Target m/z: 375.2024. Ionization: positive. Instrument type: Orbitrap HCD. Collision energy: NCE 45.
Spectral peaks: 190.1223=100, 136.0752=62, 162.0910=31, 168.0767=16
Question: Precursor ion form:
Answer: [M+H]+
Question: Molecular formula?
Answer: C19H26N4O4
Question: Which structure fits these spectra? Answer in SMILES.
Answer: COc1ccccc1N1CCC(NC(=O)CN2C(=O)NC(C)(C)C2=O)CC1
